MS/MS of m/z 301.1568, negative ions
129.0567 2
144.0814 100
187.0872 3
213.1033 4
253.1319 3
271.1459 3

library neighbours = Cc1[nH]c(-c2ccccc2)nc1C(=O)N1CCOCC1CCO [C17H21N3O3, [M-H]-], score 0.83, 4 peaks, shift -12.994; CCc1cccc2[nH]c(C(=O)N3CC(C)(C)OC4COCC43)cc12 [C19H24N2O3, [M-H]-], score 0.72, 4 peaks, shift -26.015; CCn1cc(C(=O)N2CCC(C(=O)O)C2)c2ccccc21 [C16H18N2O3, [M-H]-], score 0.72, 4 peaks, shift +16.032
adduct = [M-H]-
formula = C17H22N2O3
fragments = 271.1459 C16H19N2O2-, 213.1033 C13H13N2O-, 144.0814 C10H10N-
smiles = Cc1ccc2[nH]c(C(=O)NC3CC(CO)(CO)C3)cc2c1C
instrument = Bruker timsTOF Pro 2
collision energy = 40 eV
ccs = 181.2
